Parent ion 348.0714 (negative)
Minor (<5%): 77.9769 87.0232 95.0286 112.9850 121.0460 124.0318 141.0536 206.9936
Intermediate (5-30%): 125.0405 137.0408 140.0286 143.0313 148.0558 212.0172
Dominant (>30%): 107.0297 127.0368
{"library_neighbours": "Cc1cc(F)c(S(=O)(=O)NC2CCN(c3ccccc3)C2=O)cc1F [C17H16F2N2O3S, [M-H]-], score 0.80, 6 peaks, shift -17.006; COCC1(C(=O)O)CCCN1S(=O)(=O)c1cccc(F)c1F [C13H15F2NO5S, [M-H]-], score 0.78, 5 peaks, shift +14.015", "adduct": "[M-H]-", "candidate_formulas": "C14H17F2NO5S (-2.5 ppm), C12H19N3O5S2 (+5.9 ppm), C9H12F5N5O4 (-6.5 ppm); 96 CHNOPSFCl formulas within 10 ppm", "formula": "C14H17F2NO5S", "precursor_ion": "C14H16F2NO5S-", "groups": "carboxylic acid; sulfonamide; benzene ring; morpholine; aryl fluoride", "smiles": "Cc1cc(F)c(S(=O)(=O)N2CC(C)(C)OCC2C(=O)O)cc1F", "instrument": "Bruker timsTOF Pro 2", "collision_energy": "60 eV", "ccs": "179.0"}
